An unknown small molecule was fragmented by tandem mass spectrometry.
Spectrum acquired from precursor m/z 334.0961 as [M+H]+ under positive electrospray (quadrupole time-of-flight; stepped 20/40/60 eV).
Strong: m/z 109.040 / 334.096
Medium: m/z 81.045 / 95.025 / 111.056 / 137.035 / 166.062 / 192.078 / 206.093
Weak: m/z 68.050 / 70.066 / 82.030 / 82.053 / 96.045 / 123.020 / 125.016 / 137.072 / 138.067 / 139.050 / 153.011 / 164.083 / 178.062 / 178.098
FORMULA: C16H16ClN3O3
SMILES: COc1nccc(C(=O)N2CCC(Oc3cccc(Cl)c3)C2)n1
